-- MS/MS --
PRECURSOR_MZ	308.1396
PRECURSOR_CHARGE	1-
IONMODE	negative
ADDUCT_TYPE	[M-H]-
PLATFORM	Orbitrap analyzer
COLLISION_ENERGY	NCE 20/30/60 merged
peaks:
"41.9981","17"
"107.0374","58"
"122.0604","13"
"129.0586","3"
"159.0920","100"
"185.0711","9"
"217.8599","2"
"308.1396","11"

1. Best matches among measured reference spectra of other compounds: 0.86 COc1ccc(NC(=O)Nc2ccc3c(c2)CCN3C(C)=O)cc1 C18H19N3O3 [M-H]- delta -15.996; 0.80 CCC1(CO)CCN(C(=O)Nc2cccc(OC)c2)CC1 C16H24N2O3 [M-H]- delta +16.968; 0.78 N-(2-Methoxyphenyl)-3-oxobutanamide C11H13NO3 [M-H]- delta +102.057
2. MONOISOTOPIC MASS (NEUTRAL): 309.1477
3. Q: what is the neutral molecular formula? C18H19N3O2
4. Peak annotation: 185.0711 C11H9N2O-, 159.0920 C10H11N2-, 122.0604 C7H8NO-, 107.0374 C6H5NO-, 41.9981 CNO-
5. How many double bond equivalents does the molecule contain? 11
6. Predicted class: Benzenoids > Benzene and substituted derivatives
7. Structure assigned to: 1-[2-(1H-indol-3-yl)ethyl]-3-(2-methoxyphenyl)urea
8. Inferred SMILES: COc1ccccc1NC(=O)NCCc1c[nH]c2ccccc12
